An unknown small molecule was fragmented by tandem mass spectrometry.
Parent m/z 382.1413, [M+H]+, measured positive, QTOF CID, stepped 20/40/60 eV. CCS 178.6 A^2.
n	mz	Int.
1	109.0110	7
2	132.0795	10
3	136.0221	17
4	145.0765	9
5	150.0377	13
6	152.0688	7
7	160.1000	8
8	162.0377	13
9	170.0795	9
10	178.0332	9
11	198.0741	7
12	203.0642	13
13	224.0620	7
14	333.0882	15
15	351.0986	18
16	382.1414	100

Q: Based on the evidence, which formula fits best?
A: C15H22F3N3O3S
Q: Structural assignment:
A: CNS(=O)(=O)c1ccccc1N1CCN(CC(O)CC(F)(F)F)CC1
